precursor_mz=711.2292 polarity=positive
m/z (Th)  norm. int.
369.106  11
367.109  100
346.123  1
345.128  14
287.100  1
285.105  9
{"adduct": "[2M+Na]+", "formula": "C18H20N2O3S", "precursor_ion": "C36H40N4NaO6S2+", "rdbe": "10", "instrument": "Bruker timsTOF Pro 2", "collision_energy": "60 eV", "ccs": "267.5"}
